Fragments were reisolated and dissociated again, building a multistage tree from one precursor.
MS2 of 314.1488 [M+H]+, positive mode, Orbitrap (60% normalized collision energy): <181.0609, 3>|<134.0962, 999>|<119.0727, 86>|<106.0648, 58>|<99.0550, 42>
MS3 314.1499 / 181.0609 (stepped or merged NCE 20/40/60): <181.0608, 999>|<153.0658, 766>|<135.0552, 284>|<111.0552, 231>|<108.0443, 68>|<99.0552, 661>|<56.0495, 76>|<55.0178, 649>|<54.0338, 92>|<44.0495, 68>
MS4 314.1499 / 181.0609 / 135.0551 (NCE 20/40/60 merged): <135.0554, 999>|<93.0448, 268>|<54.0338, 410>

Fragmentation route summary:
C17H20N3O3+, minus C9H11N gives C8H9N2O3+, minus CH2O2 gives C7H7N2O+
What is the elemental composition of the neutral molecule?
C17H19N3O3
Tentative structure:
CCc1ccc(N2CC(C(=O)Nc3cc(C)on3)CC2=O)cc1
